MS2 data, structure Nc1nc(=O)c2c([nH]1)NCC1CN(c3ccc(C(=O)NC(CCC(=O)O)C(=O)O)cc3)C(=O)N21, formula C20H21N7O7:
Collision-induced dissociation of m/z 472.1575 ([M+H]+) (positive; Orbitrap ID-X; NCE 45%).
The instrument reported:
(139.0613,0.05) "C5H7N4O+"
(158.0600,0.03) "C10H8NO+"
(178.0724,0.05) "C7H8N5O+"
(282.0989,0.08) "C14H12N5O2+"
(297.1097,0.28) "C14H13N6O2+"
(325.1043,1.00) "C15H13N6O3+"
(329.0995,0.03)
(343.1145,0.07) "C15H15N6O4+"
